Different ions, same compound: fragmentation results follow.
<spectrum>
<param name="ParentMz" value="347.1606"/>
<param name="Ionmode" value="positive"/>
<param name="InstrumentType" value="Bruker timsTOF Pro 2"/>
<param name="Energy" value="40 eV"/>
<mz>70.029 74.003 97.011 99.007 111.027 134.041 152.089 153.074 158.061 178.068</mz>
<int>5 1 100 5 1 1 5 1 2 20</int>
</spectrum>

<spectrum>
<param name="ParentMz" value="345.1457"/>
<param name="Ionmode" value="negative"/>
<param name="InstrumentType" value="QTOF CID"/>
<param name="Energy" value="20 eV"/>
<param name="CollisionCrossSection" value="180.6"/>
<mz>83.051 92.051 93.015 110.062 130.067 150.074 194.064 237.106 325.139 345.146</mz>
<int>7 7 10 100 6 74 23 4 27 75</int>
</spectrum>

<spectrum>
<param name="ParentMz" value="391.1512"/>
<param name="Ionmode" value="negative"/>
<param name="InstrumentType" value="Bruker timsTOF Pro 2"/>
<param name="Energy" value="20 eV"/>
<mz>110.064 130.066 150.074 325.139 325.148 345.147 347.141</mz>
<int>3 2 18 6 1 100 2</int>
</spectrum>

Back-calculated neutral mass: 346.1533 from 347.1606 as [M+H]+; 346.1530 from 345.1457 as [M-H]-; 346.1530 from 391.1512 as [M+HCOO]-.
Q: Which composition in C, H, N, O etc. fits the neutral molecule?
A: C16H24F2N2O2S
Q: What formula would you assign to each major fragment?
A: from the [M+H]+ precursor, 178.068 C10H12NS+, 152.089 C6H12F2NO+, 97.011 C5H5S+, 70.029 C3H4NO+
Q: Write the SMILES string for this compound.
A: CC(C)CC(NC(=O)N1CCOC(C)(C(F)F)C1)c1cccs1
